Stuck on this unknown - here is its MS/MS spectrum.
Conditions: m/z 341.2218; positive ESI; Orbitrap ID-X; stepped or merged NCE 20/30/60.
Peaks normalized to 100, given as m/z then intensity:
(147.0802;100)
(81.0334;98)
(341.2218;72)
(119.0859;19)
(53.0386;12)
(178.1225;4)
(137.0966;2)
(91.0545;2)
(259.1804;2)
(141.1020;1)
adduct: [M+H]+
formula: C21H28N2O2
smiles: Cc1cc(C)c(C(=O)NCC2CCN(Cc3ccco3)CC2)c(C)c1
